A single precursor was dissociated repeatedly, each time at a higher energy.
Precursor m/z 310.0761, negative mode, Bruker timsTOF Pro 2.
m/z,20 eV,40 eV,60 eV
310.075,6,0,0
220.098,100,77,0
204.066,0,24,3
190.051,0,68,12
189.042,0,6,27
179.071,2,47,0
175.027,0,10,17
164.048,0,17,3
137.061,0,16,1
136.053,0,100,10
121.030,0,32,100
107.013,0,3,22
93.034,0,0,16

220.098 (C12H14NO3-) rules the low-energy spectrum, and 121.030 (C7H5O2-) rules the high-energy one.
Which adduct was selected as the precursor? [M-H]-
Which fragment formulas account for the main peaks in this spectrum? 220.098 C12H14NO3-; 204.066 C11H10NO3-; 190.051 C10H8NO3-; 189.042 C10H7NO3-; 175.027 C9H5NO3-; 164.048 C9H8O3-; 137.061 C8H9O2-; 136.053 C8H8O2-
State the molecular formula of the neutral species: C14H17NO5S
What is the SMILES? COc1ccc(C(=O)NC2(C(=O)O)CCSC2)cc1OC
